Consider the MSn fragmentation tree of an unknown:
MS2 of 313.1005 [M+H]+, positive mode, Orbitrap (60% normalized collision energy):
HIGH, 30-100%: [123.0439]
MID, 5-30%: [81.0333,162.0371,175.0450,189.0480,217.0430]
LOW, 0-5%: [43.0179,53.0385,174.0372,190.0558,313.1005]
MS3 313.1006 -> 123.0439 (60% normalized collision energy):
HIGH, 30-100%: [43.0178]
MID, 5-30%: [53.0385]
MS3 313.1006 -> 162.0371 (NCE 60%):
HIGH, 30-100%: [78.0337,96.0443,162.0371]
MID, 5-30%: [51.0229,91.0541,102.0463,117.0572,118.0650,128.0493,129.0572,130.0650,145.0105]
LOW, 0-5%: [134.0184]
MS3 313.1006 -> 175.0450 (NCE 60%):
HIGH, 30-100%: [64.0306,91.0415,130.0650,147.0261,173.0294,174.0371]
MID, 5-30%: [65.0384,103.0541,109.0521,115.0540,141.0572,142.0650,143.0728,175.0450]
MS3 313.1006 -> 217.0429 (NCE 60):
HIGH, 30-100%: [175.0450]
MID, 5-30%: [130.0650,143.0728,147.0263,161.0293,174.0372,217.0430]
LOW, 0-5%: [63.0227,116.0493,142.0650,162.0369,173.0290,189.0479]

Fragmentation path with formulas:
C17H17N2O2S+ -(C10H10N2S)-> C7H7O2+
C17H17N2O2S+ -(C8H9NO2)-> C9H8NS+
C17H17N2O2S+ -(C7H8NO2)-> C10H9NS+
C17H17N2O2S+ -(C6H8O)-> C11H9N2OS+
Formula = C17H16N2O2S
Smiles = Cc1cc(C(=O)NCc2ccnc(-c3ccsc3)c2)c(C)o1
